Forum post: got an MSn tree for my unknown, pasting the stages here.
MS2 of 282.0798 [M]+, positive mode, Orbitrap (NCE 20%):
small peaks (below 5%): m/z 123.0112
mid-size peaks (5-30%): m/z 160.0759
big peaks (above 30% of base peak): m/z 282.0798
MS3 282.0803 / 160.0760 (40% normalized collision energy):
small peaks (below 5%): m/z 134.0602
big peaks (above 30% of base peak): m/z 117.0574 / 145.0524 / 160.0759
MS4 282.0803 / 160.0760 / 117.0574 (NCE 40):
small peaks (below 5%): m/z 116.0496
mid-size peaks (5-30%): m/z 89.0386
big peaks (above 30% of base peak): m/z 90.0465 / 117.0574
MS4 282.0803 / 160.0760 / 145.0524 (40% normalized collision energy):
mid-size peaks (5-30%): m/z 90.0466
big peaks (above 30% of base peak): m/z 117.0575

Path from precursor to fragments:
C13H16NO4S+, minus C3H6O3S gives C10H10NO+, minus C2H3O gives C8H7N+
C13H16NO4S+, minus C3H6O3S gives C10H10NO+, minus CH3 gives C9H7NO+
State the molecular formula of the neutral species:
C13H16NO4S+
Propose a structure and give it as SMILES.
COc1ccc2c(ccc[n+]2CCCS(=O)(=O)O)c1
